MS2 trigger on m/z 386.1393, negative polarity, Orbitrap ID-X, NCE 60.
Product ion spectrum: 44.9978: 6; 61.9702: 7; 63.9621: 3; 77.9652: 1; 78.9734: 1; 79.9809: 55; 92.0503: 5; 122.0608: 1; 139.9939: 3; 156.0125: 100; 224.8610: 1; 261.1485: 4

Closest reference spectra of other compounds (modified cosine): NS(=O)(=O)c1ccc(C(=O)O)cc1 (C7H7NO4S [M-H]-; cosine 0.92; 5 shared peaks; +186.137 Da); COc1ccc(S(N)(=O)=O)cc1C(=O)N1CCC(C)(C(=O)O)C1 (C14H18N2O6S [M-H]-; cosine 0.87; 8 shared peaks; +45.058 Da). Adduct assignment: [M+HCOO]-. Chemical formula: C15H23N3O4S. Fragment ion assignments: 156.0125 C6H6NO2S-; 92.0503 C6H6N-; 79.9809 H2NO2S-; 61.9702 NOS-. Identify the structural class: Benzenoids > Benzene and substituted derivatives > Benzenesulfonamides. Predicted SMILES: CCN1CCCC1CNC(=O)c1cc(S(N)(=O)=O)ccc1OC. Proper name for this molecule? Levosulpiride.
